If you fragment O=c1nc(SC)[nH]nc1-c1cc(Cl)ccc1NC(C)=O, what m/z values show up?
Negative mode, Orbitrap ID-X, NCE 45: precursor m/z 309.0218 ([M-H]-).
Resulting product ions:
strong (>30%): 166.005 [C8H5ClNO-] 194.011 248.999 [C10H6ClN4S-] 267.010 [C10H8ClN4OS-]
medium (5-30%): 41.998 [CNO-] 191.996 193.016 309.020 [C12H10ClN4O2S-]
